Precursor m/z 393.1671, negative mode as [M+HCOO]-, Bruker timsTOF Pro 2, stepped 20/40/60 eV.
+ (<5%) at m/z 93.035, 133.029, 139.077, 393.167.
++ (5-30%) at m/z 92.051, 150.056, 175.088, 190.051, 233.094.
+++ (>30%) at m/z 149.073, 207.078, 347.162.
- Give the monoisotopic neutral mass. 348.1685
- Candidate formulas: C18H24N2O5 (+1.1 ppm), C17H29ClO5 (-4.2 ppm), C16H29FN2OS2 (-4.7 ppm), C18H33ClS2 (-6.7 ppm), C18H24F4O2 (-6.7 ppm); 55 CHNOPSFCl formulas within 10 ppm
- So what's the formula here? C18H24N2O5
- Degrees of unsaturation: 8
- Groups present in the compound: amide; alcohol; benzene ring
- Identity: 3-({[(1R,3R)-3-hydroxy-7-oxaspiro[3.5]nonan-1-yl]carbamoyl}methoxy)-N-methylbenzamide
- Resolved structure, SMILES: CNC(=O)c1cccc(OCC(=O)NC2CC(O)C23CCOCC3)c1
